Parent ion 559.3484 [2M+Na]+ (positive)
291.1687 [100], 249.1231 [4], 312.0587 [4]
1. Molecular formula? C14H24N2O3
2. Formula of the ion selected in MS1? C28H48N4NaO6+
3. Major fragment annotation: 291.1687 C14H24N2NaO3+
4. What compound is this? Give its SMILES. CC(C)OC(=O)C1CCN(C(=O)N2CCCC2)CC1
5. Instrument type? Bruker timsTOF Pro 2
6. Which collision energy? 40 eV
7. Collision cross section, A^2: 232.4
